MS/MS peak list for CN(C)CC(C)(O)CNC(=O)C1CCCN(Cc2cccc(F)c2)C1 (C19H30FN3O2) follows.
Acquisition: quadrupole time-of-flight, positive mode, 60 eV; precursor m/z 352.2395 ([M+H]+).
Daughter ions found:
s (>30%): m/z 109.0451
m (5-30%): m/z 98.0965,192.1191
w (<5%): m/z 83.0292,152.0876,220.1136
